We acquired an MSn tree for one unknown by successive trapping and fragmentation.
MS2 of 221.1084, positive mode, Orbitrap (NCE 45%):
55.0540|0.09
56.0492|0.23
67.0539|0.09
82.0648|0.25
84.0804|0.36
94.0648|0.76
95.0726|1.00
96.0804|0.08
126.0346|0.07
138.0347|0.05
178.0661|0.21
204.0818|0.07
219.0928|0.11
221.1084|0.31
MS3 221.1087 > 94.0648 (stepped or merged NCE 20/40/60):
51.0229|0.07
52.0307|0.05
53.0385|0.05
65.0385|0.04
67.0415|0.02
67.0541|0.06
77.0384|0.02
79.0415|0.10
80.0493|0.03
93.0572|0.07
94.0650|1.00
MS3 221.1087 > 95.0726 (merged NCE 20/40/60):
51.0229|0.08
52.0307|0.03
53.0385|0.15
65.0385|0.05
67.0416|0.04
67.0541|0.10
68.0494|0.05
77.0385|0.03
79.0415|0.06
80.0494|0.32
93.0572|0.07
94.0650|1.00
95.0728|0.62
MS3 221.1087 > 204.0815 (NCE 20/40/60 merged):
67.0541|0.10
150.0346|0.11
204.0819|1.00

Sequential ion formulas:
C12H14FN2O+ -(H3N)-> C12H11FNO+
- In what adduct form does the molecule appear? [M+H]+
- Deduce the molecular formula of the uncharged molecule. C12H13FN2O
- SMILES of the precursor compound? C1CNCCC1c1noc2cc(F)ccc12
